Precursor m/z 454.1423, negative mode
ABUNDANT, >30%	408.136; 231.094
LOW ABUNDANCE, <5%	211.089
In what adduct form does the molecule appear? [M+HCOO]-. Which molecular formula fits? C22H20FN3O4. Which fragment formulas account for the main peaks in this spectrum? 408.136 C22H19FN3O4-, 231.094 C13H12FN2O-. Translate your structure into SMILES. O=C(NCc1ccc2c(c1)OCO2)C1CCOC1c1cnn(-c2ccccc2F)c1. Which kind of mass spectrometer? Bruker timsTOF Pro 2. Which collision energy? 20 eV. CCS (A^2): 200.3.
